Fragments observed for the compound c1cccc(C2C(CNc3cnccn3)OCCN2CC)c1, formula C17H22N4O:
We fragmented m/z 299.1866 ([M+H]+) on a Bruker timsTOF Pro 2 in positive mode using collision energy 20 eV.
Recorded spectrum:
141.0561 = 6, 192.1382 = 93, 204.1357 = 100, 299.1878 = 71
CCS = 169.7
